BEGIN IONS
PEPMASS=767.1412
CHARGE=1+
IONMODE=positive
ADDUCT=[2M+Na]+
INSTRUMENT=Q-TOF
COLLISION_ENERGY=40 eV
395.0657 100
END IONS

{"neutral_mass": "372.0755", "formula": "C16H15F3N2O3S", "rdbe": "9"}
